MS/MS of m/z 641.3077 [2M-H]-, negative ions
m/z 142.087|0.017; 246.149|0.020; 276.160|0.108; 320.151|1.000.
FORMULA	C17H23NO5
FRAGMENTS	320.151 C17H22NO5-; 276.160 C16H22NO3-
SMILES	COc1cc(C(=O)O)ccc1CCNC(=O)C1CCOC(C)C1
INSTRUMENT	Bruker timsTOF Pro 2
COLLISION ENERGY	40 eV
CCS	262.8
